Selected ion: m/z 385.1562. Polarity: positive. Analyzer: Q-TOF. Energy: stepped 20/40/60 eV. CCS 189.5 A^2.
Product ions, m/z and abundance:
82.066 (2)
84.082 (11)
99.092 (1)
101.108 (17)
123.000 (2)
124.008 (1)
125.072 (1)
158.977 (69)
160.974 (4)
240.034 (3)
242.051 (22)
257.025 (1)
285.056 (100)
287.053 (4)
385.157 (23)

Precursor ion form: [M+H]+
Which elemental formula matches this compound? C18H26Cl2N4O
Structure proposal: NC1CCCN(C(=O)NC2CCN(Cc3cc(Cl)cc(Cl)c3)CC2)C1
